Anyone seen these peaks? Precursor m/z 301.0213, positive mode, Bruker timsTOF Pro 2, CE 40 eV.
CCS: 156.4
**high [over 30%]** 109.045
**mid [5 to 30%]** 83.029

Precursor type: [M+H]+
Formulas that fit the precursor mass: C13H8N4OS2 (+0.2 ppm), C12H10ClFN2O2S (+1.6 ppm), C8H9FO11 (+3.8 ppm), C7H11Cl2FN6S (+4.4 ppm); 77 CHNOPSFCl formulas within 10 ppm
Formula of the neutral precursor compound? C12H10ClFN2O2S
Which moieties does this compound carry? sulfonamide; benzene ring; pyridine; aryl fluoride; aryl chloride
Proposed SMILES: O=S(=O)(Cc1cccc(F)c1)Nc1cc(Cl)ccn1
